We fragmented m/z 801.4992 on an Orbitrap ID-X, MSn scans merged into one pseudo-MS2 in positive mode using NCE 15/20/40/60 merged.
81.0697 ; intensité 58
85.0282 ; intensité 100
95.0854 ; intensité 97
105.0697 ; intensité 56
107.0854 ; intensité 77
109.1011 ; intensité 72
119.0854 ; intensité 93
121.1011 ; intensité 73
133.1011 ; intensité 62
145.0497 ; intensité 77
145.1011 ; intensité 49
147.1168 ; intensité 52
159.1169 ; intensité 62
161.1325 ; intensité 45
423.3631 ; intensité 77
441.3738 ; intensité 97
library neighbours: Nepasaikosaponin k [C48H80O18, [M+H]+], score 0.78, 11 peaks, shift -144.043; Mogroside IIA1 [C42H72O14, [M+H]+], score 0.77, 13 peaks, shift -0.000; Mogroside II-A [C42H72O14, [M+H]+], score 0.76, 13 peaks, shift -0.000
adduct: [M+H]+
formula: C42H72O14
fragments: 441.3738 C30H49O2+; 145.0497 C6H9O4+; 119.0854 C9H11+; 95.0854 C7H11+; 85.0282 C4H5O2+
smiles: CC(CCC(O)C(C)(C)O)C1CCC2(C)C3CC=C4C(CCC(OC5OC(COC6OC(CO)C(O)C(O)C6O)C(O)C(O)C5O)C4(C)C)C3(C)C(O)CC12C
name: Mogroside II-A2
